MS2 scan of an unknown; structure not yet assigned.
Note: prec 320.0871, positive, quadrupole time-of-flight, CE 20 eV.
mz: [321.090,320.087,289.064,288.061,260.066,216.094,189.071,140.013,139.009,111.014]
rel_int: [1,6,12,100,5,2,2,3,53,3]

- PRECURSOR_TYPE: [M+H]+
- Determine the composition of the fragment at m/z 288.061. C14H11FN3OS+
- Neutral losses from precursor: CH4O (methanol) to 288.061
- What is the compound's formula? C15H14FN3O2S
- What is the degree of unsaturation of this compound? 10
- Which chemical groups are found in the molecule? methoxy; benzene ring; thiazole; aryl fluoride
- Deduced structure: COCc1nc(C)c(-c2nc(-c3ccc(F)c(C)c3)no2)s1
